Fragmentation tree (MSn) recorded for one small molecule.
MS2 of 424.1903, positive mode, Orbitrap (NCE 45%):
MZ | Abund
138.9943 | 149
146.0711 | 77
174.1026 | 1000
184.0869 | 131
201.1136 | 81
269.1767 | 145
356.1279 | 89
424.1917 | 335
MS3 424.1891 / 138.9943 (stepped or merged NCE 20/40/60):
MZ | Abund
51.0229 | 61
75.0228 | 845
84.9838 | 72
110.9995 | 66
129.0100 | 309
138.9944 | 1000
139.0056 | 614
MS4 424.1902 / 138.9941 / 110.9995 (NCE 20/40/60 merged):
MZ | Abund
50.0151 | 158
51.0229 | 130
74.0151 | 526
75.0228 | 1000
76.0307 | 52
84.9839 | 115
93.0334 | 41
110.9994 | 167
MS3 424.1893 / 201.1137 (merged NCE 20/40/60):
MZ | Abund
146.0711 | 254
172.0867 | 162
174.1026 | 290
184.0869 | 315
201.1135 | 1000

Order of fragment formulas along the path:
C23H27ClN5O+, minus C16H23N5 gives C7H4ClO+, minus CO gives C6H4Cl+
C23H27ClN5O+, minus C12H14ClNO gives C11H13N4+
1. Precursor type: [M+H]+
2. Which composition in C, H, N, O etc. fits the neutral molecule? C23H26ClN5O
3. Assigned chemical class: Organoheterocyclic compounds / Piperidines
4. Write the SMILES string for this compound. O=C(c1ccccc1Cl)N1CCC2(CC1)Nc1cccnc1N=C2NC1CCCC1
5. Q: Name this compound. 1-(2-CHLOROBENZOYL)-N-CYCLOPENTYL-1'H-SPIRO[PIPERIDINE-4,2'-PYRIDO[2,3-B]PYRAZIN]-3'-AMINE
